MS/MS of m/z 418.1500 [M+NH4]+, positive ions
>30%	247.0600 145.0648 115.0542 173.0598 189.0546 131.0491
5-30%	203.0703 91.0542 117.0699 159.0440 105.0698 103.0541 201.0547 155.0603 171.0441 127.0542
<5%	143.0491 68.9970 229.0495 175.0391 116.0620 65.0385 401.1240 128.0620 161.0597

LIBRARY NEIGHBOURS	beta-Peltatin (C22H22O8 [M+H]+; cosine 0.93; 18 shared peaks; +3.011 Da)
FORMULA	C21H20O8
FRAGMENTS	247.0600 C13H11O5+; 189.0546 C11H9O3+; 173.0598 C11H9O2+; 145.0648 C10H9O+; 115.0542 C9H7+
CLASS	Lignans, neolignans and related compounds / Lignan lactones
NP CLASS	Shikimates and Phenylpropanoids / Lignans
GROUPS	lactone, phenol, methoxy, benzene ring
SMILES	COc1cc(C2c3cc4c(c(O)c3CC3COC(=O)C32)OCO4)cc(OC)c1O
NAME	4-hydroxy-9-(4-hydroxy-3,5-dimethoxy-phenyl)-5a,6,8a,9-tetrahydro-5H-isobenzofuro[6,5-f][1,3]benzodioxol-8-one
REPORTED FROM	Podophyllum peltatum, Sinopodophyllum hexandrum, Linum flavum and others
INSTRUMENT	Orbitrap ID-X, MSn scans merged into one pseudo-MS2
COLLISION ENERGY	merged NCE 15/20/40/60
